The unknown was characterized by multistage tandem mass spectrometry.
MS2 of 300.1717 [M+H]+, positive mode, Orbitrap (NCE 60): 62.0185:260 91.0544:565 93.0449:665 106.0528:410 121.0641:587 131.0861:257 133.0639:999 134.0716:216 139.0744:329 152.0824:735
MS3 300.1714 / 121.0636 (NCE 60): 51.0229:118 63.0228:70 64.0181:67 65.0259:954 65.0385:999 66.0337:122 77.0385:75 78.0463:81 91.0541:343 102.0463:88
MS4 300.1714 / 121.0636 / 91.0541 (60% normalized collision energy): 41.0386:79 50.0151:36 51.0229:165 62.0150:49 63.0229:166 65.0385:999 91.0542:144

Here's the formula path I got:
C17H22N3O2+, minus C11H15O2 gives C6H7N3+
Question: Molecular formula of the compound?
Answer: C17H21N3O2
Question: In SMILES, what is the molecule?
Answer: COCc1cc(N2CCC(c3ccccc3OC)C2)ncn1
